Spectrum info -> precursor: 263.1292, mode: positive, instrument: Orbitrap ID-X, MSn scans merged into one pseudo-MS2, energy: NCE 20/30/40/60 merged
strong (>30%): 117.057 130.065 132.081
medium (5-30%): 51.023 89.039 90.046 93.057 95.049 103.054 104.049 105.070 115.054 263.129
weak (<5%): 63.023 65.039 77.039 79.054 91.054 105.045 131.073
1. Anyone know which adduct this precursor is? [M+H]+
2. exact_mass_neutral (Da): 262.1218
3. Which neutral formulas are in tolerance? C16H14N4 (+0.3 ppm), C8H15F5N4 (+0.9 ppm), C8H18N6O2S (+2.8 ppm), C13H15FN4O (-4.1 ppm); 6 CHNOPSFCl formulas within 5 ppm
4. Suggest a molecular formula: C16H14N4
5. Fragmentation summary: 132.081 C9H10N+; 130.065 C9H8N+; 117.057 C8H7N+; 115.054 C9H7+; 104.049 C7H6N+
6. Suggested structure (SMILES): N#Cc1cccc(N2CCC=C(c3ccncc3)C2)n1
